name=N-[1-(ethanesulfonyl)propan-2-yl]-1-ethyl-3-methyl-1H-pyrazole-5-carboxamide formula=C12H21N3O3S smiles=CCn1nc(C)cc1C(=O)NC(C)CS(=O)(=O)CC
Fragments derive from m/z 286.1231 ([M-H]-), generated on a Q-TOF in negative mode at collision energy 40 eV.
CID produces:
strong (>30%): 63.963 78.986 93.002
medium (5-30%): 107.017
weak (<5%): 64.971
Collision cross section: 168.0
